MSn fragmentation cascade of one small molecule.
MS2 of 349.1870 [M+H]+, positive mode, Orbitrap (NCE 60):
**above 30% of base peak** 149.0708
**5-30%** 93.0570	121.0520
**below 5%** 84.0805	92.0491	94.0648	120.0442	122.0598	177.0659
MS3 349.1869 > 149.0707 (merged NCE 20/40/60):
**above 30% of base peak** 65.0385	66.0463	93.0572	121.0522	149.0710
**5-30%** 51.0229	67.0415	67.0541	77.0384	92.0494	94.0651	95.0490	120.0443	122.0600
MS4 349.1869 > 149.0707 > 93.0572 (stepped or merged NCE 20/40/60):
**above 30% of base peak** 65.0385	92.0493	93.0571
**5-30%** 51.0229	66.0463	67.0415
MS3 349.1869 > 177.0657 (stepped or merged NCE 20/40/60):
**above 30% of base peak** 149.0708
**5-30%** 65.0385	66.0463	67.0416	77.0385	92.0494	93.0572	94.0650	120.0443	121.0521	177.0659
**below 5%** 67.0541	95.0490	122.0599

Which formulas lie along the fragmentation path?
C17H25N4O4+ -(C9H16N2O3)-> C8H9N2O+ -(C2H2NO)-> C6H7N+
C17H25N4O4+ -(C8H16N2O2)-> C9H9N2O2+
Formula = C17H24N4O4
Smiles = CCOC(=O)N1CCC(NC(=O)Cn2nc(C3CC3)ccc2=O)CC1
